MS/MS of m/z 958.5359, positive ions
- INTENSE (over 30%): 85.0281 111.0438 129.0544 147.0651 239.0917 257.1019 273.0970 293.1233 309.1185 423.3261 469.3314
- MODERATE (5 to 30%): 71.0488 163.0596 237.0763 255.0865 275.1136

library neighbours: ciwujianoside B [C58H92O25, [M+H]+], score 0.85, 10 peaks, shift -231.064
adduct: [M+NH4]+
formula: C48H76O18
class: Prenol lipids / Terpene glycosides
groups: carboxylic acid, alcohol, glycoside
smiles: CC1CCC2(C(=O)O)CCC3(C(=O)O)C(=CCC4C5(C)CCC(OC6OC(CO)C(O)C(OC7OC(C)C(OC8OC(C)C(O)C(O)C8O)C(O)C7O)C6O)C(C)(C)C5CCC43C)C2C1C
instrument: Orbitrap ID-X
collision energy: NCE 20%
